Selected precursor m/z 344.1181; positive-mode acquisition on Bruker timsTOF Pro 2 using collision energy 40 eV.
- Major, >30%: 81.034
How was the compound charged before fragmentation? [M+H]+
Monoisotopic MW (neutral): 343.1103
Identify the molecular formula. C16H17N5O2S
Can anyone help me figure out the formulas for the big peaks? 81.034 C5H5O+
Connectivity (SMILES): c1coc(Cn2c(SC3CCOCC3)nnc2-c2cnccn2)c1
